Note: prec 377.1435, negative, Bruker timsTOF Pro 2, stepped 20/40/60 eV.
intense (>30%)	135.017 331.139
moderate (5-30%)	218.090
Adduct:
[M+HCOO]-
Calculate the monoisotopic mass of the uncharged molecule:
332.1460
Formulas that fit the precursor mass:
C14H19F3N4O2 (-2.1 ppm), C13H27Cl2FN2O2 (+5.8 ppm), C12H25FO9 (-8.9 ppm); 53 CHNOPSFCl formulas within 10 ppm
So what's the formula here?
C14H19F3N4O2
Identify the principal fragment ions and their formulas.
331.139 C14H18F3N4O2-; 218.090 C9H11F3N3-; 135.017 C4H2F3N2-
Functional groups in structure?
urea; piperidine; pyrazole; trifluoromethyl
Structure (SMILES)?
O=C(NC1CCOC1)N1CCC(n2ccc(C(F)(F)F)n2)CC1
